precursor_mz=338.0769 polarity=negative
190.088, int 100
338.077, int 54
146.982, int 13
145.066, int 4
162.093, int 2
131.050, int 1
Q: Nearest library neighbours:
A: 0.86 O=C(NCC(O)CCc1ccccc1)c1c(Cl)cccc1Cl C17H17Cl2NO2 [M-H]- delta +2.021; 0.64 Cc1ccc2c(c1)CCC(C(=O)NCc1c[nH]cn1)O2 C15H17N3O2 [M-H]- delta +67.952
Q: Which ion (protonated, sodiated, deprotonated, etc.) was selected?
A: [M-H]-
Q: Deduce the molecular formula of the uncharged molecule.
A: C17H16ClF2NO2
Q: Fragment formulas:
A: 190.088 C11H12NO2-; 146.982 C6H2ClF2-; 145.066 C10H9O-
Q: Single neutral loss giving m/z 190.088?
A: C6H3ClF2
Q: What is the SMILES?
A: O=C(NCC(O)CCc1ccccc1)c1cc(F)c(F)cc1Cl
Q: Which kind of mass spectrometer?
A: Bruker timsTOF Pro 2
Q: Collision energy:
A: 20/40/60 eV combined
Q: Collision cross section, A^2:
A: 188.5
